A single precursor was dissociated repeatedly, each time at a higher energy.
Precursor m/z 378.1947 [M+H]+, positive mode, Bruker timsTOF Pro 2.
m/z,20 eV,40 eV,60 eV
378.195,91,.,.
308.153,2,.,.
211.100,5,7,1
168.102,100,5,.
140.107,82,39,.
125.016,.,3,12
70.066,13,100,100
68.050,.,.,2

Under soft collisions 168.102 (C9H14NO2+) leads; under hard collisions 70.066 (C4H8N+) leads.
Which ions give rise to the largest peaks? 168.102 C9H14NO2+, 140.107 C8H14NO+, 125.016 C7H6Cl+, 70.066 C4H8N+
Predicted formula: C20H28ClN3O2
Which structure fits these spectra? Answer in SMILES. CC(C)C(=O)N1CCCC1C(=O)N1CCN(Cc2ccccc2Cl)CC1
